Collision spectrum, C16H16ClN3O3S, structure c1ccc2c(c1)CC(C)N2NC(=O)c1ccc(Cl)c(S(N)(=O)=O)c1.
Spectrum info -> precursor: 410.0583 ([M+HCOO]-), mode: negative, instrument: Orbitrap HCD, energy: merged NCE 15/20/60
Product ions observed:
Mz=41.998, abundance=5.8;
Mz=77.965, abundance=8.2;
Mz=79.981, abundance=4.3;
Mz=105.022, abundance=5.5;
Mz=132.033, abundance=6.4;
Mz=188.965, abundance=30.6;
Mz=214.968, abundance=4.5;
Mz=364.051, abundance=100.0
